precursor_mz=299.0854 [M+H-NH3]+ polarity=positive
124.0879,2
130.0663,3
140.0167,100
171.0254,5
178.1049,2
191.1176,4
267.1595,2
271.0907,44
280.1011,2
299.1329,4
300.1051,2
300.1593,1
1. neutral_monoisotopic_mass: 315.1041
2. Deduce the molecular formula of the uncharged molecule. C16H17N3O2S
3. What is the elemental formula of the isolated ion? C16H15N2O2S+
4. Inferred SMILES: Cc1nc(C(=O)N2Cc3ccccc3CC2C(N)=O)c(C)s1
5. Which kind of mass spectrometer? Bruker timsTOF Pro 2
6. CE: 20 eV
7. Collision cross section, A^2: 170.5
